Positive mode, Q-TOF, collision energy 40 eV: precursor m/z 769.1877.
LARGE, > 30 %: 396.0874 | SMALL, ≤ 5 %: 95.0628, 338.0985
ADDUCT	[2M+Na]+
FORMULA	C19H19NO5S
